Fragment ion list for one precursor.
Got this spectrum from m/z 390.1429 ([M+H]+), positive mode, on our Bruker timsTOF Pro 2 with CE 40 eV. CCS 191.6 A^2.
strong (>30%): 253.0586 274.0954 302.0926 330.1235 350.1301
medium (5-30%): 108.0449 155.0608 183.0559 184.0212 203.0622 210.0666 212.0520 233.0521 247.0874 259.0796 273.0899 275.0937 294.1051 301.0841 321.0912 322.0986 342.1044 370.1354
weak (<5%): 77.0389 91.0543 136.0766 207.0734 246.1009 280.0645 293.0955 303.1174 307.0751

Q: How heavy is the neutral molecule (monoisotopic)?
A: 389.1351
Q: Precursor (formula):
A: C20H19F3N3O2+
Q: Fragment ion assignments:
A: 350.1301 C20H17FN3O2+, 302.0926 C18H12N3O2+, 253.0586 C12H8F3N2O+
Q: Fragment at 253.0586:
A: C12H8F3N2O+
Q: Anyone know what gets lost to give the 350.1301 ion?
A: F2H2
Q: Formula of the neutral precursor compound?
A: C20H18F3N3O2
Q: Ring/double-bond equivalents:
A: 12
Q: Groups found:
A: amide, benzene ring, pyrazole, trifluoromethyl
Q: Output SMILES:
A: CCOc1ccc(NC(=O)c2cnn(-c3ccccc3C)c2C(F)(F)F)cc1
